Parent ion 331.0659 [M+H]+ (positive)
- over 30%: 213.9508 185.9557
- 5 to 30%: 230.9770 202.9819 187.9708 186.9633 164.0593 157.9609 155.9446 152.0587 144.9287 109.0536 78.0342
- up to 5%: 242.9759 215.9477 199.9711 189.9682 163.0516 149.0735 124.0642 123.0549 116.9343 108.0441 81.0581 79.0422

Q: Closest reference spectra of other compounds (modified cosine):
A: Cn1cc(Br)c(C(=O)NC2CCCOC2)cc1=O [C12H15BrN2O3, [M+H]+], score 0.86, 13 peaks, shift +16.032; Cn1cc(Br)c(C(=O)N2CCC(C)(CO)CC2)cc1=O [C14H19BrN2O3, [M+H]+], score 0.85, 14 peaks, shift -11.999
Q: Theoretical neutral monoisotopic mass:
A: 330.0579
Q: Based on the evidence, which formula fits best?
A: C13H19BrN2O3
Q: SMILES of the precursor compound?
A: COC(CNC(=O)c1cc(=O)n(C)cc1Br)C(C)C
Q: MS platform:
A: Bruker timsTOF Pro 2
Q: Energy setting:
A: 40 eV
Q: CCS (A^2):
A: 171.8
